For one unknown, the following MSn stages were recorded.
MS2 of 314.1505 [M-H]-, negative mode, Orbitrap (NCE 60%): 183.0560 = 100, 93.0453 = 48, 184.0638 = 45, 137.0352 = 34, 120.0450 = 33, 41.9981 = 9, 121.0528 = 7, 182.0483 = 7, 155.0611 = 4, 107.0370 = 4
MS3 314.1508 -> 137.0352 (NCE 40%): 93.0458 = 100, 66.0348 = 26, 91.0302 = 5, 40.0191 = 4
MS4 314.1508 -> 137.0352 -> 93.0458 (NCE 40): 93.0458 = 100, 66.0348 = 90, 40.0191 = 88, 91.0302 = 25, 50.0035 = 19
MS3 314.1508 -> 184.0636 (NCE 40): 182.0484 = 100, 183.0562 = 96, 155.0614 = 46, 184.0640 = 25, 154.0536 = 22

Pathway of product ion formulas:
C17H20N3O3- -(C6H12NO2)-> C11H8N2O-
{"formula": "C17H21N3O3", "smiles": "CCOc1ccc(Nc2ncccc2C(=O)NCC(C)O)cc1"}
